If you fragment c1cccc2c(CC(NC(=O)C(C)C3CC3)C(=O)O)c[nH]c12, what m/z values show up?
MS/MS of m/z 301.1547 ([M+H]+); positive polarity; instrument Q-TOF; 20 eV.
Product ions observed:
mz_array = np.array([188.0718, 231.0774, 159.0932, 185.0724, 255.1491, 205.0985, 130.0658, 301.1571])
intensity_array = np.array([999, 619, 447, 275, 225, 209, 155, 71])
